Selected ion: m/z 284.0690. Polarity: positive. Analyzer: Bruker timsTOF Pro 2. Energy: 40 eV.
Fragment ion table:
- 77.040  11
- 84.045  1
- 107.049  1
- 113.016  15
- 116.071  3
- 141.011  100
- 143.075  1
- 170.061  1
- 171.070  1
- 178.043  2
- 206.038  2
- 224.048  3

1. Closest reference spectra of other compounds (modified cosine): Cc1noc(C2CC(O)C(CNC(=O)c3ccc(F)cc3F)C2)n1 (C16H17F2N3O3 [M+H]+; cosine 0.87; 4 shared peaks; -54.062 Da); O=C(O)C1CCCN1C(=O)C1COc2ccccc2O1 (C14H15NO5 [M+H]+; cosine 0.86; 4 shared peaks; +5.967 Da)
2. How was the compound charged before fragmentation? [M+H]+
3. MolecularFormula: C13H14ClNO4
4. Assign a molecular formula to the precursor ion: C13H15ClNO4+
5. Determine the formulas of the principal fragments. 141.011 C7H6ClO+; 116.071 C5H10NO2+; 113.016 C6H6Cl+; 77.040 C6H5+
6. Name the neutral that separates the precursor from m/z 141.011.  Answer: C6H9NO3
7. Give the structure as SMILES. COC(=O)C1(NC(=O)Cc2cc(Cl)ccc2O)CC1
